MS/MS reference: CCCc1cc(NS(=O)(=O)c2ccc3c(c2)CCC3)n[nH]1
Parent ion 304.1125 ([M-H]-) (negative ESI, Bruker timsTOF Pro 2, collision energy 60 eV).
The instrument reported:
S (30-100%) | 63.963,133.066,117.071
M (5-30%) | 181.032,117.077
W (0-5%) | 181.040,131.052,123.081,124.090,124.088,132.083
